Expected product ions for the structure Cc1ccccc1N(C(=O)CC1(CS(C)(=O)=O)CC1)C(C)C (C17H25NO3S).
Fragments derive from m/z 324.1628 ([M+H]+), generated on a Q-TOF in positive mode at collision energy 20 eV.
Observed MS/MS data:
324.1635 : 100 (C17H26NO3S+)
282.1165 : 17 (C14H20NO3S+)
244.1699 : 41 (C16H22NO+)
202.1231 : 6 (C13H16NO+)
176.1078 : 18 (C11H14NO+)
175.0431 : 93 (C7H11O3S+)
150.1284 : 75 (C10H16N+)
147.0481 : 82 (C6H11O2S+)
134.0609 : 43 (C8H8NO+)
108.0818 : 10 (C7H10N+)
83.0502 : 4 (C5H7O+)
Ion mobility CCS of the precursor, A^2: 174.3
